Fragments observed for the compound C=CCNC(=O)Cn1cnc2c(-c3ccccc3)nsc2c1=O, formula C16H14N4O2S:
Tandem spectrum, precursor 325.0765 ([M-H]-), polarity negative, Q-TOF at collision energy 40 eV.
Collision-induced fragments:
BIG PEAKS (above 30% of base peak): 121.994, 199.034, 228.024 [C11H6N3OS-]. MID-SIZE PEAKS (5-30%): 81.976, 83.991, 111.003, 160.022, 185.018, 214.044 [C11H8N3S-], 242.040 [C12H8N3OS-]. SMALL PEAKS (below 5%): 138.998, 187.033.
Collision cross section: 172.3
